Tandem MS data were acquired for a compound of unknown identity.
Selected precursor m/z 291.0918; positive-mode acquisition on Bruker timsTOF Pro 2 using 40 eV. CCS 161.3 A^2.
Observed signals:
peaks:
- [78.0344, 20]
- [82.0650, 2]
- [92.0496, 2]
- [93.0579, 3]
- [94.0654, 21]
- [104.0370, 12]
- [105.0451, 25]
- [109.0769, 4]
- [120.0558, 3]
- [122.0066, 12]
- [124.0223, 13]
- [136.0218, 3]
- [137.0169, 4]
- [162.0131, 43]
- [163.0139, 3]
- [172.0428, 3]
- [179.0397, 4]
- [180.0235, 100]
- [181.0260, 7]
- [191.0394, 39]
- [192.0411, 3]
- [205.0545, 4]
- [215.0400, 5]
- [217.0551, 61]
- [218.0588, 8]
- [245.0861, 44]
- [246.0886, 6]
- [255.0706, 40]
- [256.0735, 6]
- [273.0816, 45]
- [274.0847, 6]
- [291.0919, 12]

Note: [M+H]+ assumed; M = 291.0918 - 1.0073 = 290.0845 Da.
formula_candidates=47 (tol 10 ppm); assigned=C13H14N4O2S; error=+2.7 ppm; rdbe=9
Subformula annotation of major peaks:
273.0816 C13H13N4OS+, loss of water (H2O)
245.0861 C12H13N4S+, loss of formic acid (or H2O + CO) (CH2O2)
217.0551 C10H9N4S+, loss of C3H6O2 (methyl acetate or propionic acid)
180.0235 C7H6N3OS+, loss of C6H9NO
162.0131 C7H4N3S+, loss of C6H11NO2
With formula C13H14N4O2S, the structure that explains the spectrum is O=C(O)C1CCCN(c2nnc(-c3ccccn3)s2)C1.
